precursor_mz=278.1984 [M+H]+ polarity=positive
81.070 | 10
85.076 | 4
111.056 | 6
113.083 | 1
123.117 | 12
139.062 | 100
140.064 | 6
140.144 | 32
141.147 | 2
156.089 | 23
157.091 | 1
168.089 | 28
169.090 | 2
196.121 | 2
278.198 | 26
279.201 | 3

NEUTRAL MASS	277.1903
FORMULA	C14H23N5O
FRAGMENTS	168.089 C6H10N5O+, 140.144 C9H18N+, 139.062 C5H7N4O+
SMILES	Cc1c(NC(=O)NC2CC2C2CCCCC2)nnn1C
INSTRUMENT	Bruker timsTOF Pro 2
COLLISION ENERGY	20 eV
